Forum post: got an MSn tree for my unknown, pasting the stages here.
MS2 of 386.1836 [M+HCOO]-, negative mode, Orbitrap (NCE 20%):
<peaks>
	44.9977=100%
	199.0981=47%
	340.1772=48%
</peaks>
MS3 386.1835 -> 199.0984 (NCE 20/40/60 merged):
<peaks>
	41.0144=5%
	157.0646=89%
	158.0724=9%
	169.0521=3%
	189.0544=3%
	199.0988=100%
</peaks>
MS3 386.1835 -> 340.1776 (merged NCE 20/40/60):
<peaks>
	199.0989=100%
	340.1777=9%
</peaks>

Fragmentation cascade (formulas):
C19H24N5O4- -(C8H13NO4)-> C11H11N4-
C19H24N5O4- -(CH2O2)-> C18H22N5O2-
FORMULA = C18H23N5O2
SMILES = O=C(NC1CCC(O)CC1)N1CCn2c(nnc2-c2ccccc2)C1
